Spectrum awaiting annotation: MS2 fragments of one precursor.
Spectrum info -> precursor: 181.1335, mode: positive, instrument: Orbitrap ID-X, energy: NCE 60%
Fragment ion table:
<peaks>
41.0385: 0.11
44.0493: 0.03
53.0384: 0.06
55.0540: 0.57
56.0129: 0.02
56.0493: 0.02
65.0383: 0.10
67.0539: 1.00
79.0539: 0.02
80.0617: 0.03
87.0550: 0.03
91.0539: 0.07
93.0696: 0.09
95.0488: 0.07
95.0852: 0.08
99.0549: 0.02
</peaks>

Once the [M+H]+ adduct is accounted for, M = 181.1335 - 1.0073 = 180.1262 Da.
C10H16N2O (-0.2 ppm, RDBE 4) is the single formula within the 5 ppm limit.
My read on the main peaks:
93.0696 C7H9+, loss of C3H8N2O
67.0539 C5H7+, loss of C5H10N2O
65.0383 C5H5+, loss of C5H12N2O
55.0540 C4H7+, loss of C6H10N2O
41.0385 C3H5+, loss of C7H12N2O
What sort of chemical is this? Azolines / Oxazolines
The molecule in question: Rilmenidine (C10H16N2O), SMILES C1CC1C(NC1=NCCO1)C1CC1.
